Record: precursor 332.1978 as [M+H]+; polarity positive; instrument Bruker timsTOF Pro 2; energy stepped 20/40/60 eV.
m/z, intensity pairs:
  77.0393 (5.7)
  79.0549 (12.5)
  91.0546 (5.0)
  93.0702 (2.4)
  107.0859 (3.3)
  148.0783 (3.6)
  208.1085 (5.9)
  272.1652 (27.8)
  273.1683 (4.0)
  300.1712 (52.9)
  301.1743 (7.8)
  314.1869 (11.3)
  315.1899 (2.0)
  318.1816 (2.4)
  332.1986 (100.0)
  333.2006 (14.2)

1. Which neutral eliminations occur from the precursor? H2O (water) to 314.1869; CH4O (methanol) to 300.1712
2. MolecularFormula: C18H25N3O3
3. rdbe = 8
4. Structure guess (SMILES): COC(=O)c1ccc(N2CC(C)(C)OC3(CC4CCC3C4)C2)nn1
